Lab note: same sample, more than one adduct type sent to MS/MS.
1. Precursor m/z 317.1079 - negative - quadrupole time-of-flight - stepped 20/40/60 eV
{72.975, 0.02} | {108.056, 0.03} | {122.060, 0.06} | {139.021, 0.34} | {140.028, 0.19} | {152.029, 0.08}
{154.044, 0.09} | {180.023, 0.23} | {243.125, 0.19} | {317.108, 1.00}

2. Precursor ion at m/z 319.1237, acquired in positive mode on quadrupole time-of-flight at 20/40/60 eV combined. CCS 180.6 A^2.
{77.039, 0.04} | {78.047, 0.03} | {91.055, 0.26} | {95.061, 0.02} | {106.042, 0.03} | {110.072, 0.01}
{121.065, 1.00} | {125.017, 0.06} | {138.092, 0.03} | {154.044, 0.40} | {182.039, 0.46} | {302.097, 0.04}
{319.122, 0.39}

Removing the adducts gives 318.1152 from 317.1079 as [M-H]-, 318.1164 from 319.1237 as [M+H]+.
Q: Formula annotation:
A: C15H18N4O2S
Q: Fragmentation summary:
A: from the [M+H]+ precursor, 182.039 C7H8N3OS+; 154.044 C6H8N3S+; 125.017 C5H5N2S+; 121.065 C8H9O+; 91.055 C7H7+
Q: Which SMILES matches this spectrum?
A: COc1cccc(CNC(=O)CSc2nnc(C3CC3)[nH]2)c1
